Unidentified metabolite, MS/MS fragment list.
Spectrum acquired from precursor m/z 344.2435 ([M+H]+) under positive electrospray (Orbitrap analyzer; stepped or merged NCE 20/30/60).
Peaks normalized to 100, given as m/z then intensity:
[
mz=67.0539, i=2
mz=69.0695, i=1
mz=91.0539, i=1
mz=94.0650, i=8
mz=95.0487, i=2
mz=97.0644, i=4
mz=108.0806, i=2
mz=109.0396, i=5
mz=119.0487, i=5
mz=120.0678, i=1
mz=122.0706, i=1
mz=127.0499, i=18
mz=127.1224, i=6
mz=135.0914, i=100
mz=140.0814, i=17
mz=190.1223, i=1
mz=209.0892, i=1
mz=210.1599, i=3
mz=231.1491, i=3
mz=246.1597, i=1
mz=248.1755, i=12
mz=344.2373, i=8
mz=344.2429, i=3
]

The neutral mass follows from [M+H]+ as 344.2435 - 1.0073 = 343.2362 Da.
At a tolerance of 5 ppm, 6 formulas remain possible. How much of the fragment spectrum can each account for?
C14H29F4N5 +0.9 ppm, 11%
C18H33NO5 +1.0 ppm, 10%
C19H29N5O -2.9 ppm, 90%
C11H31ClFN9 -3.7 ppm, 9%
C19H34FNOS +5.0 ppm, 10%
m/z 109.0396: C5H5N2O+ (C19H29N5O); unassigned (C14H29F4N5).
Preferred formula C19H29N5O -- -2.9 ppm, RDBE 8, strongest fragment support.
Annotated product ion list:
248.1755 C14H22N3O+, loss of C5H8N2
231.1491 C14H19N2O+, loss of C5H11N3
140.0814 C6H10N3O+, loss of C13H20N2
135.0914 C8H11N2+, loss of C11H19N3O
109.0396 C5H5N2O+, loss of C14H25N3
97.0644 C6H9O+, loss of C13H21N5
94.0650 C6H8N+, loss of C13H22N4O
Fragment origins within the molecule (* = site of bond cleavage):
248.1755 *CCC(*)N(C)C(=O)c1cc(C)nn1C(CC)CC
140.0814 *N(C)C(=O)c1cc(C)nn1*
135.0914 *C1CCCc2c1cnn2C
109.0396 *C(=O)c1cc(C)nn1*
Formula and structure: C19H29N5O; C1(N(C)C(=O)c2cc(C)nn2C(CC)CC)CCCc2c1cnn2C
